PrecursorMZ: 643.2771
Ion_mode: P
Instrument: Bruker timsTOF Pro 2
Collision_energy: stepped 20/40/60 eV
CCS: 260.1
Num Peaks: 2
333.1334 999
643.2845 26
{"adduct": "[2M+Na]+", "neutral_mass": "310.1430", "formula": "C17H18N4O2"}
